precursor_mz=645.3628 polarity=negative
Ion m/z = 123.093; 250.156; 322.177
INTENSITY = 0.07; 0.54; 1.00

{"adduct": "[2M-H]-", "formula": "C16H25N3O4", "fragments": "322.177 C16H24N3O4-; 250.156 C13H20N3O2-; 123.093 C7H11N2-", "smiles": "CC(C)c1cc(C(=O)N(CCC(=O)O)C2CCOCC2)nn1C", "instrument": "Bruker timsTOF Pro 2", "collision_energy": "stepped 20/40/60 eV", "ccs": "259.3"}
